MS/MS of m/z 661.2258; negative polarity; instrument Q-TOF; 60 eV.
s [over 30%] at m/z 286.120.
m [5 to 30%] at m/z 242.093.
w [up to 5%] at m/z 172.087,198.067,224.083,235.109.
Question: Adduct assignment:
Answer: [2M-H]-
Question: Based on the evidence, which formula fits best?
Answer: C16H17N3O5
Question: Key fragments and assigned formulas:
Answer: 286.120 C15H16N3O3-; 242.093 C13H12N3O2-
Question: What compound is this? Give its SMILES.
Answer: O=C(O)c1ccn(-c2cccc(CNC(=O)C3COCCO3)c2)n1
